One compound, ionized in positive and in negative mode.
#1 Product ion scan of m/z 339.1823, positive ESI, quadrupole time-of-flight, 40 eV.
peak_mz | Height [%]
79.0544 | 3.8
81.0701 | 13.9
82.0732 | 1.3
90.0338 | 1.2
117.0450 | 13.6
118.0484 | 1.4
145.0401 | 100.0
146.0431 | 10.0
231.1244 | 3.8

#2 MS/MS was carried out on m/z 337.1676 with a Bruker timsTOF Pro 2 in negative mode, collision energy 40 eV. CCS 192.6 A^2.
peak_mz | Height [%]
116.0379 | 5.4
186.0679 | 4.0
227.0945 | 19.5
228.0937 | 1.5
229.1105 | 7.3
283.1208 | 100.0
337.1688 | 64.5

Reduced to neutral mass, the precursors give 338.1750 from 339.1823 as [M+H]+; 338.1749 from 337.1676 as [M-H]-.
Formula: C19H22N4O2
Fragments: from the [M-H]- precursor, 283.1208 C15H15N4O2-; 229.1105 C12H13N4O-; 227.0945 C12H11N4O-; 186.0679 C10H8N3O-; 116.0379 C7H4N2-
Smiles: O=C(c1ccc2[nH]cnc2c1)N1CCN(C(=O)C2CC=CCC2)CC1
